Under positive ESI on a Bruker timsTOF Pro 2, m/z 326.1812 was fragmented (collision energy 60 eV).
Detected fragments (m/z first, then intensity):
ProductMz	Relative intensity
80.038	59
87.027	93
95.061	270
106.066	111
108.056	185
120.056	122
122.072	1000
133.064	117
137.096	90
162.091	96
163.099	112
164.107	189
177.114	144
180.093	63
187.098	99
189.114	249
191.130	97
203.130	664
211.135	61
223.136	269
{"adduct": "[M+H]+", "neutral_mass": "325.1736", "precursor_ion": "C15H25FN5S+", "formula": "C15H24FN5S", "rdbe": "6", "smiles": "CN(C)c1nccc(N2CC(F)CC2CNC2CCSC2)n1"}
